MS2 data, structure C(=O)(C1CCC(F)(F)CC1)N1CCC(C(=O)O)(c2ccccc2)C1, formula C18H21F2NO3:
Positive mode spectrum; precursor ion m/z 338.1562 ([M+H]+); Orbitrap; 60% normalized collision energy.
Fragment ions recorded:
m/z 55.0540(21); 59.0289(36); 79.0539(429); 91.0539(23); 95.0488(50); 99.0601(929); 105.0695(41); 117.0696(61); 129.0695(86); 144.0804(21); 146.0960(999); 192.1016(22).
